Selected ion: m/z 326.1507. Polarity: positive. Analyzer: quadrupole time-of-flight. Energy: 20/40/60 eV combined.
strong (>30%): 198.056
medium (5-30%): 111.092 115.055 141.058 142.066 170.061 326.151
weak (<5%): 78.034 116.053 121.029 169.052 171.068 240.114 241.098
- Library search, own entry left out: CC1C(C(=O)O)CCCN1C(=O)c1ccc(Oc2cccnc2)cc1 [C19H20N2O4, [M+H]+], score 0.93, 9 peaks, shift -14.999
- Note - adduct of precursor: [M+H]+
- What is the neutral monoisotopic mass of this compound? 325.1426
- What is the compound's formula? C18H19N3O3
- Enter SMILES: O=C1CC(C)N(C(=O)c2ccc(Oc3cccnc3)cc2)CCN1
